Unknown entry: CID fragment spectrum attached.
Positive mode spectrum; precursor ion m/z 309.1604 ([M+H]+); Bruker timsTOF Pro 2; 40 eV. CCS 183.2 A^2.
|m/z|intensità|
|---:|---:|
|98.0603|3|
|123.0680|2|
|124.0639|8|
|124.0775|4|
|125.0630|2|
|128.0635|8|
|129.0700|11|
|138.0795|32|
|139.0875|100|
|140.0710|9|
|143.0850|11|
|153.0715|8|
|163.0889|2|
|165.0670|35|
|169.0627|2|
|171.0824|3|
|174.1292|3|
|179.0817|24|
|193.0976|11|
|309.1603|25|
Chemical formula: C19H20N2O2
Tentative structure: Cc1cc(=O)n(C)cc1NC(=O)C1CC12CCc1ccccc12
